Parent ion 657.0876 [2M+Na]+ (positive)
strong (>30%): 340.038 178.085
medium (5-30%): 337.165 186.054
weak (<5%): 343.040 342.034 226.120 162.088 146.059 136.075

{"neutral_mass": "317.0489", "formula": "C13H16ClNO4S", "fragments": "340.038 C13H16ClNNaO4S+, 162.088 C8H13NNaO+, 146.059 C7H9NNaO+", "smiles": "O=C(O)CCN(CC1CCCO1)C(=O)c1ccc(Cl)s1", "instrument": "Bruker timsTOF Pro 2", "collision_energy": "60 eV", "ccs": "239.2"}
